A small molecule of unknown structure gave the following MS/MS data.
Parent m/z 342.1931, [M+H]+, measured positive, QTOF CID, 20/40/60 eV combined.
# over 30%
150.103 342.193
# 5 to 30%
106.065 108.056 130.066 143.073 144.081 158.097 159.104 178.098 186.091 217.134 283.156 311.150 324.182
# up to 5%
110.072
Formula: C18H23N5O2
Smiles: CNC(=O)Cc1ccc(NC2CCCN(c3cnn(C)c3)C2=O)cc1
